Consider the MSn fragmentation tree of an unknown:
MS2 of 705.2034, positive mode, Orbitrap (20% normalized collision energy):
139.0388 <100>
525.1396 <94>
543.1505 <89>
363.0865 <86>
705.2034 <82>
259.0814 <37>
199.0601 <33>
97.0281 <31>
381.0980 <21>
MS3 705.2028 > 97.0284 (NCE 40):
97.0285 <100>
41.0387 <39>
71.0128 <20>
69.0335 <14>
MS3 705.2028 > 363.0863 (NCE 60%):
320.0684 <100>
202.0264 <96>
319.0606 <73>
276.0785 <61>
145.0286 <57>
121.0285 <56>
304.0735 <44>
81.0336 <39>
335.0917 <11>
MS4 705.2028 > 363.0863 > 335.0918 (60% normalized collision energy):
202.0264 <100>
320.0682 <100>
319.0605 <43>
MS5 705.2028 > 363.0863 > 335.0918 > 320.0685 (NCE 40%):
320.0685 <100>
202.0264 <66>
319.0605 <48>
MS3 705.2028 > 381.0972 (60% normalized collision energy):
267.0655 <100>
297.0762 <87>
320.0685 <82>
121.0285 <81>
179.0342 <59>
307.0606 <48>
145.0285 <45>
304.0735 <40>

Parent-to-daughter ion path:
C33H37O17+ -(C28H32O15)-> C5H5O2+
C33H37O17+ -(C12H22O11)-> C21H15O6+ -(CO)-> C20H15O5+ -(CH3)-> C19H12O5+
C33H37O17+ -(C12H20O10)-> C21H17O7+
Q: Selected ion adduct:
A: [M+H]+
Q: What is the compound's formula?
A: C33H36O17
Q: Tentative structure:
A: COc1c(C2OCC(OC(C)=O)C(OC(C)=O)C2OC(C)=O)c(O)cc2oc(-c3ccc(OC4OC(CO)C(O)C(O)C4O)cc3)cc(=O)c12
